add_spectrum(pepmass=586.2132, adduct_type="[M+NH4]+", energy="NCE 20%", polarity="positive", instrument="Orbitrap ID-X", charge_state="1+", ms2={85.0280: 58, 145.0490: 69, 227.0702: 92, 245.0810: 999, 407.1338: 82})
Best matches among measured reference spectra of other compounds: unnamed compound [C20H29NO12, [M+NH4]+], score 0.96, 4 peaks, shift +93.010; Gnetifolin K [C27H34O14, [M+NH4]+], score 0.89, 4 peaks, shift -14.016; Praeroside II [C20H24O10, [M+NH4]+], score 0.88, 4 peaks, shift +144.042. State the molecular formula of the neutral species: C26H32O14. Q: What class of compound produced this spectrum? Stilbene glycosides. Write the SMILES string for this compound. OCC1OC(Oc2cc(O)cc(C=Cc3ccc(OC4OC(CO)C(O)C(O)C4O)cc3O)c2)C(O)C(O)C1O. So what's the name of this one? Mulberroside A. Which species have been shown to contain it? Morus alba, Morus nigra, among others.
